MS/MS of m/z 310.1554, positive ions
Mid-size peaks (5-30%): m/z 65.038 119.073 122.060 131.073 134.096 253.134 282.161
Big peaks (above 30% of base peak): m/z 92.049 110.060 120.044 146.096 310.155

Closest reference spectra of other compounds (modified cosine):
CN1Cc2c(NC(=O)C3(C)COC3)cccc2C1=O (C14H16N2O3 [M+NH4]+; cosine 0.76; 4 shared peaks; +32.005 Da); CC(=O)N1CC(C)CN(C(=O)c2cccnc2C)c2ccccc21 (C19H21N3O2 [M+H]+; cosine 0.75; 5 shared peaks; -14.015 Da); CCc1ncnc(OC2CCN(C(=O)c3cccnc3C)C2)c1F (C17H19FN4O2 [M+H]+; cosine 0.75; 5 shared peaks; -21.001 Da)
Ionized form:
[M+H]+
Molecular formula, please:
C18H19N3O2
For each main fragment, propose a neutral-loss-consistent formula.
282.161 C17H20N3O+, 253.134 C16H17N2O+, 146.096 C10H12N+, 134.096 C9H12N+, 131.073 C9H9N+, 120.044 C7H6NO+, 119.073 C8H9N+, 92.049 C6H6N+
Which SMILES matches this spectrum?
Cc1ccc(N2CCN(C(=O)c3ccc(C)nc3)CC2=O)cc1
Instrument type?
Orbitrap ID-X
Energy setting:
merged NCE 20/30/60
